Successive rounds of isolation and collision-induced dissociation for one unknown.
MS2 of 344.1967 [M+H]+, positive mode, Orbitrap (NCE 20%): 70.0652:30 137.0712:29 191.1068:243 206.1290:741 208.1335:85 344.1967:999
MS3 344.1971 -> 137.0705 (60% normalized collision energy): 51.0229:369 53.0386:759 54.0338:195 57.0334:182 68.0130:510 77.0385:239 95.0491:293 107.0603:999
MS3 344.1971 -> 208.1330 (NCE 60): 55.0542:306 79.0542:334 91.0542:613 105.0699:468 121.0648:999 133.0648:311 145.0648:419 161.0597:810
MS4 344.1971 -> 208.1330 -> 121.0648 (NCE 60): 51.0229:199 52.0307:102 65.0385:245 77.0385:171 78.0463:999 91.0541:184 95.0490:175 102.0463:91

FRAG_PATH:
C19H26N3O3+ -(C12H17NO2)-> C7H9N2O+
C19H26N3O3+ -(C7H8N2O)-> C12H18NO2+ -(C4H9NO)-> C8H9O+
1. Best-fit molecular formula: C19H25N3O3
2. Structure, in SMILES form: n1[nH]c2c(c1CN1CCCC1c1ccc(OC)cc1OC)COCC2
